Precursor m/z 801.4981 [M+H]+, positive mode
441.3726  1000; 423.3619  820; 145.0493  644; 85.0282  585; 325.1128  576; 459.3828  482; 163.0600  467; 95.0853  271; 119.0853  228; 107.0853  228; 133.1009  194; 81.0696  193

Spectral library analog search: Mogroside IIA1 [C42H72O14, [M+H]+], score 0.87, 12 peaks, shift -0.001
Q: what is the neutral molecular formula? C42H72O14
Formula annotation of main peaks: 459.3828 C30H51O3+; 441.3726 C30H49O2+; 423.3619 C30H47O+; 325.1128 C12H21O10+; 163.0600 C6H11O5+; 145.0493 C6H9O4+; 95.0853 C7H11+; 85.0282 C4H5O2+
Seeing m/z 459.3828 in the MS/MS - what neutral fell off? C12H22O11
What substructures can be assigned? alcohol; glycoside; steroid-type tetracycle
Identified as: Mogroside II-A
What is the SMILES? C(CCC(C)C1CCC2(C)C3CC=C4C(CCC(O)C4(C)C)C3(C)C(O)CC12C)(OC1OC(CO)C(O)C(O)C1OC1OC(CO)C(O)C(O)C1O)C(C)(C)O
MS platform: Orbitrap ID-X, MSn scans merged into one pseudo-MS2
CE: merged NCE 15/20/40/60
